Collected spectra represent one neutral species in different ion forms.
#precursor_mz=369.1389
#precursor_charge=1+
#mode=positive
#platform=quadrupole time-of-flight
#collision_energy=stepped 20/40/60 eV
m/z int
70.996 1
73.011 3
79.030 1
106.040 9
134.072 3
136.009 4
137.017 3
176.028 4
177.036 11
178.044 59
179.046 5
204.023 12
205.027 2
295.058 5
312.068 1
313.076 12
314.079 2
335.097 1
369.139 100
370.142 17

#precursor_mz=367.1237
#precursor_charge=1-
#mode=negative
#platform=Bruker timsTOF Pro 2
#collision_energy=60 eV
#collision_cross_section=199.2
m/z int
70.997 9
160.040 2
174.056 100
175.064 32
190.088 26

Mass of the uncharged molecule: 368.1316 from 369.1389 as [M+H]+, 368.1310 from 367.1237 as [M-H]-.
Elemental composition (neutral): C19H20N4O2S. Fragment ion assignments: from the [M-H]- precursor, 190.088 C11H12NO2-; 174.056 C10H8NO2-. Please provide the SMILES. Cc1nc(-c2ncccn2)sc1C(=O)Nc1cc(C(C)(C)C)ccc1O.
